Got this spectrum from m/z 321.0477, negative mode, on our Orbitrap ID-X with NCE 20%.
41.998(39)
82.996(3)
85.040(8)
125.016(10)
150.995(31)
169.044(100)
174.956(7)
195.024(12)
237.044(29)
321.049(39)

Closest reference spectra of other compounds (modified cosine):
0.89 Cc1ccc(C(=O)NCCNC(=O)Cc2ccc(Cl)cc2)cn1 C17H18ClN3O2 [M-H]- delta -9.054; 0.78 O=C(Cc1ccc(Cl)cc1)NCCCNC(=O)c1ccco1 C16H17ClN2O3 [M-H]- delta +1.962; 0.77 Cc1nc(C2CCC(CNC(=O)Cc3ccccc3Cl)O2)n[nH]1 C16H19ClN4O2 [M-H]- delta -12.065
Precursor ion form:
[M-H]-
Formula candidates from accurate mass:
C15H12ClF5 (+0.6 ppm), C9H14ClF3N2O5 (+2.0 ppm), C15H15ClN2O2S (+2.2 ppm), C9H17ClF2N2O4S (-4.9 ppm); 53 CHNOPSFCl formulas within 5 ppm
Write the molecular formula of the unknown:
C15H15ClN2O2S
Main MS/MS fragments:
169.044 C7H9N2OS-, 150.995 C8H4ClO-, 41.998 CNO-
Annotation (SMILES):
O=C(Cc1ccc(Cl)cc1)NCCNC(=O)c1cccs1
